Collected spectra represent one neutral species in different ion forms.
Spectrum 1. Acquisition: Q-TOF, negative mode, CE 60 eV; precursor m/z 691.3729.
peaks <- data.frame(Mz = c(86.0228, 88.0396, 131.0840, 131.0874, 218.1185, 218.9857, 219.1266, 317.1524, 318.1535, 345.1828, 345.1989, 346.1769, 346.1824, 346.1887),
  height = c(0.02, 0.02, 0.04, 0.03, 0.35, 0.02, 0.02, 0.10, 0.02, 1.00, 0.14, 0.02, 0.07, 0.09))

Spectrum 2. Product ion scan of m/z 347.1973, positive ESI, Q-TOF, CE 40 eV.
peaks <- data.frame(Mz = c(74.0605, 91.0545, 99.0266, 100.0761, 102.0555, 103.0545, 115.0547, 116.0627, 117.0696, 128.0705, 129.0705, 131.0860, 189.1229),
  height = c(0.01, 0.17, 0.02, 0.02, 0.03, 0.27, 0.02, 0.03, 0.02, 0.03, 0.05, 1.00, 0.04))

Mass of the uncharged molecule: 346.1901 from 691.3729 as [2M-H]-; 346.1900 from 347.1973 as [M+H]+.
formula	C19H26N2O4
fragments	from the [M+H]+ precursor, 189.1229 C8H17N2O3+, 131.0860 C10H11+, 129.0705 C10H9+, 103.0545 C8H7+, 91.0545 C7H7+
smiles	CN(CC(=O)O)CC1CN(C(=O)C2(c3ccccc3)CCC2)CCO1
